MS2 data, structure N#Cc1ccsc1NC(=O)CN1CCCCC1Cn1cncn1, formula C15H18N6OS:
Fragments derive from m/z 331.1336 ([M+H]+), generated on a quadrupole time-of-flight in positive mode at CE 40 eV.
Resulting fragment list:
79.055   5 / 81.071   9 / 82.066   8 / 96.082   4
97.089   3 / 98.097   3 / 110.097   100 / 137.017   10
138.092   3 / 139.100   33 / 179.130   15 / 203.064   4
208.055   10 / 234.107   5 / 262.102   25
Collision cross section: 174.6
